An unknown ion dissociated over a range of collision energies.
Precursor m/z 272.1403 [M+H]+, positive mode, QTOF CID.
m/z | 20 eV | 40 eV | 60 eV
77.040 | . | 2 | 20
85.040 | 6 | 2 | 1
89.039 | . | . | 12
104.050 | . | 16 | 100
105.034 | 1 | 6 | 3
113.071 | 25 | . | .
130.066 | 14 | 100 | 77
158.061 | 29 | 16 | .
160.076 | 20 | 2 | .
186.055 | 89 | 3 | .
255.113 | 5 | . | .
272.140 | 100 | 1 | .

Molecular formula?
C15H17N3O2
Propose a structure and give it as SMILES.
Cc1nc(-c2ccccc2)oc1C(=O)N1CCC(N)C1
